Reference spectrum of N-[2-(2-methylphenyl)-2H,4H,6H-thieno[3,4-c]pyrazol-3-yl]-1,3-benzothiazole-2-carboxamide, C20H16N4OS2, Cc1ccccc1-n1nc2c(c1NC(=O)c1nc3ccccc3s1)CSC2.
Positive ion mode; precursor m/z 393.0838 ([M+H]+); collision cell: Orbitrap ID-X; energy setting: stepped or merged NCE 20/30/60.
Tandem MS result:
strong (>30%): 393.084 [C20H17N4OS2+] 258.069 [C13H12N3OS+] 136.021 [C7H6NS+]
medium (5-30%): 230.075 [C12H12N3S+] 225.090 [C13H11N3O+] 224.082 [C13H10N3O+] 215.064 [C12H11N2S+] 212.082 [C12H10N3O+] 185.071 145.076
weak (<5%): 198.102 [C12H12N3+] 197.094 [C12H11N3+] 196.087 [C12H10N3+] 189.048 182.084 [C12H10N2+] 134.060 116.049 106.065
